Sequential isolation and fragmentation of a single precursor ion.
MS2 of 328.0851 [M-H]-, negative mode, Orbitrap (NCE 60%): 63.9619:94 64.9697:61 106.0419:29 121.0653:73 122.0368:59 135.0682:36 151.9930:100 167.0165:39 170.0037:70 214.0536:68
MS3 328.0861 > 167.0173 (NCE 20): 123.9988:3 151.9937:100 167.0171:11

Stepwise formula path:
C14H18NO6S- -(C6H11NO4)-> C8H7O2S-
FORMULA	C14H19NO6S
SMILES	COc1ccc(S(=O)(=O)N(C)C2CCOC2)c(CC(=O)O)c1
